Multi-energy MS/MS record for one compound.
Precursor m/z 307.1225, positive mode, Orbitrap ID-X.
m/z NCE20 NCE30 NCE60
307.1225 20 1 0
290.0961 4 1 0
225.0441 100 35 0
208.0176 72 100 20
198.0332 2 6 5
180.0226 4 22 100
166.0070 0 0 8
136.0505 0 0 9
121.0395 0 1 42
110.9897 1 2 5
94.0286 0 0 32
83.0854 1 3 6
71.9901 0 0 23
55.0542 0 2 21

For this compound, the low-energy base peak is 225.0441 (C8H9N4O2S+) and the high-energy base peak is 180.0226 (C7H6N3OS+).
How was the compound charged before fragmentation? [M+H]+
Write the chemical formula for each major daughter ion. 225.0441 C8H9N4O2S+; 208.0176 C8H6N3O2S+; 180.0226 C7H6N3OS+; 71.9901 C2H2NS+; 55.0542 C4H7+
Which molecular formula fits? C14H18N4O2S
In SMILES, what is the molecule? NC(=O)CSc1nnc(-c2ccco2)n1C1CCCCC1
